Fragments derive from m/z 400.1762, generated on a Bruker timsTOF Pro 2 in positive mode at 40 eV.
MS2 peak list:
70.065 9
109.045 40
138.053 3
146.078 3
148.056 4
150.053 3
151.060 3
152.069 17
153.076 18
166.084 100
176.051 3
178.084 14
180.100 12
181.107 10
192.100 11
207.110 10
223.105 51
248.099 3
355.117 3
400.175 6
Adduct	[M+H]+
Formula	C18H21F4N5O
Smiles	CCN1CCC(NC(=O)c2cn(Cc3cccc(F)c3)nn2)(C(F)(F)F)CC1
